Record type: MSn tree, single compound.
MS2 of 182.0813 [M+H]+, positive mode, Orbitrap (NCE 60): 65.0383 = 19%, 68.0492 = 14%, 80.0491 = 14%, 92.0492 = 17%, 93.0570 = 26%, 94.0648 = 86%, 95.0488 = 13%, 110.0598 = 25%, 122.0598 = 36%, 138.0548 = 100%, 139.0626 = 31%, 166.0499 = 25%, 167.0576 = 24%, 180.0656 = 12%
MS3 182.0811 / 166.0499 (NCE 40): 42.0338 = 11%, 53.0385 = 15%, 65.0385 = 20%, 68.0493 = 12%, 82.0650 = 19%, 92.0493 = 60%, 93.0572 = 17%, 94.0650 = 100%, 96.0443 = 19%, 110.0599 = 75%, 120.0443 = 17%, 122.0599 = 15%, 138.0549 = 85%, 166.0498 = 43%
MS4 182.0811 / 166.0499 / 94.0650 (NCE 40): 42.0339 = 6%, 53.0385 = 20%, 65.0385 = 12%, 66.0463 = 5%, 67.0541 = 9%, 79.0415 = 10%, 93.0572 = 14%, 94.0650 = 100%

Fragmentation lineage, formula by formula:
C9H12NO3+, minus CH4 gives C8H8NO3+, minus C2O3 gives C6H8N+
Formula	C9H11NO3
Smiles	CCc1cc(C(=O)O)cn(C)c1=O
